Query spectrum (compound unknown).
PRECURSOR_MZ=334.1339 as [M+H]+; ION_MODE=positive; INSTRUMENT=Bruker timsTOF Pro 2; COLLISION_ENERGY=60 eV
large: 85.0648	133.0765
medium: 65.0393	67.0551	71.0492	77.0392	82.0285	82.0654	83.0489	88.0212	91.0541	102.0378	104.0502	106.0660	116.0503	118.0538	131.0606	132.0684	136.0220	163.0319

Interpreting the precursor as [M+H]+ gives M = 334.1339 - 1.0073, i.e. 333.1266 Da.
Considering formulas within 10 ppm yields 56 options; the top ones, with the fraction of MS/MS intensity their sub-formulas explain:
C12H20FN5O3S -1.4 ppm, 100%
C15H19N5O2S +2.0 ppm, 100%
C10H14F3N9O -2.2 ppm, 89%
C13H24N3O3PS -2.9 ppm, 100%
C12H17F2N5O4 +5.3 ppm, 94%
Parsimony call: C15H19N5O2S (+2.0 ppm, RDBE 9) beats C12H20FN5O3S, which covers the fragments equally but needs more heteroatom kinds.
With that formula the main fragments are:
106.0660 C7H8N+, loss of C8H12N4O2S
102.0378 C4H8NS+, loss of C11H12N4O2
91.0541 C7H7+, loss of C8H13N5O2S
85.0648 C5H9O+, loss of C10H11N5OS
77.0392 C6H5+, loss of C9H15N5O2S; phenyl
71.0492 C4H7O+, loss of C11H13N5OS
67.0551 C5H7+, loss of C10H13N5O2S
Observed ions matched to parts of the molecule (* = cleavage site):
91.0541 *c1ccccc1C
85.0648 *CC1CCCO1
77.0392 *c1ccccc1*
71.0492 *C1CCCO1
Note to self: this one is Cc1ccccc1-n1nnnc1SCC(=O)NCC1CCCO1, C15H19N5O2S.
